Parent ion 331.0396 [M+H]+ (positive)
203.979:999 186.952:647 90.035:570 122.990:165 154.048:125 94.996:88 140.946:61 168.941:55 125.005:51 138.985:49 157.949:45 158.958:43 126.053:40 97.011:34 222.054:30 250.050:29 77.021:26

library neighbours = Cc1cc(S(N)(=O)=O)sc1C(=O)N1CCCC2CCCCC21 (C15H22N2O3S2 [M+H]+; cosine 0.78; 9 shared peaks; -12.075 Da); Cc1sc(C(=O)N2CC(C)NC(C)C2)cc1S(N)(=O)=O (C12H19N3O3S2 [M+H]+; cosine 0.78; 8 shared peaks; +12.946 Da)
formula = C10H13F3N2O3S2
fragments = 203.979 C6H6NO3S2+; 186.952 C6H3O3S2+; 154.048 C5H7F3NO+; 140.946 C5HOS2+; 122.990 C6H3OS+
smiles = Cc1cc(S(N)(=O)=O)sc1C(=O)N(C)CCC(F)(F)F
instrument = Bruker timsTOF Pro 2
collision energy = 40 eV
ccs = 165.4
